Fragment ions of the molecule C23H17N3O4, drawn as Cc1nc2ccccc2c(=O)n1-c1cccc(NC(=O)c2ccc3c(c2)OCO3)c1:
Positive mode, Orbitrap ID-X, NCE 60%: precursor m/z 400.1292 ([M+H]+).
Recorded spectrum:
strong (>30%): 149.0229 281.0922
medium (5-30%): 120.0439 121.0280 182.0597 210.0549 400.1292
weak (<5%): 80.0490 144.0439 161.0706 235.0866 251.1050 253.0970 278.0927 382.1184
